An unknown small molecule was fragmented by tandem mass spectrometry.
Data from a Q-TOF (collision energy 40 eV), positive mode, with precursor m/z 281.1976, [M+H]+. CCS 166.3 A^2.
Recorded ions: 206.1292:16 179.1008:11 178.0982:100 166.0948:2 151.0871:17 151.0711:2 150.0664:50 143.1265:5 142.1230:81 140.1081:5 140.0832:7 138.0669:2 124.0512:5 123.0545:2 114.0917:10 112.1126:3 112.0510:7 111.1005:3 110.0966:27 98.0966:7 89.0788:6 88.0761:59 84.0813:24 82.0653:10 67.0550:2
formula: C14H24N4O2
groups: methoxy, tertiary amine, piperidine, pyrimidine
smiles: CCOc1cc(NC2CCN(CCOC)CC2)ncn1
